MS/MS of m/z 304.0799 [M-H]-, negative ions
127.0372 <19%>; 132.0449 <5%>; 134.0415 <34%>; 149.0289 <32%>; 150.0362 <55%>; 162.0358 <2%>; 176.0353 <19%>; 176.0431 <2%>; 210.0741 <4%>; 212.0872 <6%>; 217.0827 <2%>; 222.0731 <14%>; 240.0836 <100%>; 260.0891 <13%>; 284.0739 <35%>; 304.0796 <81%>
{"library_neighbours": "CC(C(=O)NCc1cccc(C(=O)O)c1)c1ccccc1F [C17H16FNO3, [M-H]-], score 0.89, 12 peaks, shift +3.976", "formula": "C16H13F2NO3", "precursor_ion": "C16H12F2NO3-", "fragments": "284.0739 C16H11FNO3-, 240.0836 C15H11FNO-, 176.0353 C9H6NO3-, 150.0362 C8H5FNO-, 134.0415 C8H5FN-", "neutral_losses": "FH (hydrogen fluoride) to 284.0739", "rdbe": "10", "name": "3-{[2-(2,4-difluorophenyl)acetamido]methyl}benzoic acid", "smiles": "O=C(Cc1ccc(F)cc1F)NCc1cccc(C(=O)O)c1", "instrument": "Bruker timsTOF Pro 2", "collision_energy": "20 eV", "ccs": "168.3"}
